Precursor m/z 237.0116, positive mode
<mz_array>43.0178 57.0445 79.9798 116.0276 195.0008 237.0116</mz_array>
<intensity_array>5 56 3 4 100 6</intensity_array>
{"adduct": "[M+H]+", "formula": "C5H8N4O3S2", "class": "Organoheterocyclic compounds > Azoles > Thiadiazoles", "smiles": "CC(=O)N=c1sc(S(N)(=O)=O)nn1C", "name": "methazolamide", "instrument": "Orbitrap ID-X", "collision_energy": "NCE 20/30/60 merged"}
